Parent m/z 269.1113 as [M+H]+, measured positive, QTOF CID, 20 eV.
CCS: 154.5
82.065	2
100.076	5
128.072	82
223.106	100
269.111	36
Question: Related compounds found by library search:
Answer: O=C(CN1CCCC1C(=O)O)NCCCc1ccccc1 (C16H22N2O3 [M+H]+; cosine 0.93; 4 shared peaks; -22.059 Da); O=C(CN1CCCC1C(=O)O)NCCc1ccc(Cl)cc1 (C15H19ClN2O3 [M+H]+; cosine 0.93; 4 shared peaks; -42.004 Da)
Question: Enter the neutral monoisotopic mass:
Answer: 268.1035
Question: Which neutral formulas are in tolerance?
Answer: C10H15F3N2O3 (+2.0 ppm), C8H12N8O3 (+2.9 ppm), C18H14F2 (-8.7 ppm), C12H22ClFOS (-8.8 ppm); 21 CHNOPSFCl formulas within 10 ppm
Question: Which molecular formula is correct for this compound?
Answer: C10H15F3N2O3
Question: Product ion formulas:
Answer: 223.106 C9H14F3N2O+, 128.072 C6H10NO2+, 100.076 C5H10NO+
Question: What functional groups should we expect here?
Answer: carboxylic acid; amide; tertiary amine; pyrrolidine; trifluoromethyl
Question: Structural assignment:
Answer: CN(CC(F)(F)F)C(=O)CN1CCCC1C(=O)O
